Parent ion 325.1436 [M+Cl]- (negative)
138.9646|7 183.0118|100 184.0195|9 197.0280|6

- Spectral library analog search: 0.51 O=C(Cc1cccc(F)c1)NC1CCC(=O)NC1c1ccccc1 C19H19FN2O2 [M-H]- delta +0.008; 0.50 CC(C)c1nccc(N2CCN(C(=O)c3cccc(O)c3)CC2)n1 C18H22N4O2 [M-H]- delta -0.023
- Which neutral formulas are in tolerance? C15H22N4O2 (-0.3 ppm), C8H22N10S (-2.6 ppm), C12H23FN4O3 (-4.2 ppm), C10H22F4N4O (+4.2 ppm), C14H26O6 (+4.3 ppm); 7 CHNOPSFCl formulas within 5 ppm
- Formula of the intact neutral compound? C15H22N4O2
- Write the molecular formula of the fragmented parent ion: C15H22ClN4O2-
- Propose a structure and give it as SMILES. Cc1noc(C)c1C(C)(C)NC(=O)c1cnn(C(C)C)c1
- MS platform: Orbitrap ID-X
- Energy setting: 60% (normalized)
